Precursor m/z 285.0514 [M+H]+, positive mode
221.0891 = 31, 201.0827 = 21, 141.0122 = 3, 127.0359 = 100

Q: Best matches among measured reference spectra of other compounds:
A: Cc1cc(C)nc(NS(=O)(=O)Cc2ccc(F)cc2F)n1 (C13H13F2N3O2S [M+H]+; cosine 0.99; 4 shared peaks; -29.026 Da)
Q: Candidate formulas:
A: C7H13F4O5P (+1.6 ppm), C10H4F4N6 (+2.7 ppm), C7H6ClFN10 (-2.9 ppm), C12H10F2N2O2S (+3.6 ppm), C11H12N2O5S (-9.0 ppm); 52 CHNOPSFCl formulas within 10 ppm
Q: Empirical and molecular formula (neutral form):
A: C12H10F2N2O2S
Q: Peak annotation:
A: 141.0122 C5H5N2OS+, 127.0359 C7H5F2+
Q: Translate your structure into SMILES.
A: c1cccnc1NS(=O)(=O)Cc1ccc(F)cc1F
Q: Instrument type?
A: Bruker timsTOF Pro 2
Q: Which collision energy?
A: 20 eV
Q: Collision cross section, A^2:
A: 152.6
